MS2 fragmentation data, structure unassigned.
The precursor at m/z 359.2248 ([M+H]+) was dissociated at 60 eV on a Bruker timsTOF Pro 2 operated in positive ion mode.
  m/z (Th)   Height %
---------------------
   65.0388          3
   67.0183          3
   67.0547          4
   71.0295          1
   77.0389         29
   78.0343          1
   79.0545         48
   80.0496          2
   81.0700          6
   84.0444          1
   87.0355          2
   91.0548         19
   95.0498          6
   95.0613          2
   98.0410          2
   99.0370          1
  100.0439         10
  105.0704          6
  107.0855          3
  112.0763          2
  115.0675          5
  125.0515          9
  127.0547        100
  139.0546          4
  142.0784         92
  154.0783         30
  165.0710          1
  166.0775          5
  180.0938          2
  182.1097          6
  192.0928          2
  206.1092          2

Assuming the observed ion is [M+H]+, M is 359.2248 - 1.0073 = 358.2175 Da.
Accurate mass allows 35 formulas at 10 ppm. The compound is C20H27FN4O (+1.8 ppm, 9 rings plus double bonds).
Here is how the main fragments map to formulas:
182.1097 C9H13FN3+, loss of C11H15NO
154.0783 C7H9FN3+, loss of C13H19NO
142.0784 C6H9FN3+, loss of C14H19NO
125.0515 C6H6FN2+, loss of C14H22N2O
95.0498 C6H7O+, loss of C14H21FN4
79.0545 C6H7+, loss of C14H21FN4O
77.0389 C6H5+, loss of C14H23FN4O
The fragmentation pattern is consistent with CCc1ncnc(NCC2CC3(C2)CC(NC(=O)C2CC24CC4)C3)c1F, formula C20H27FN4O.
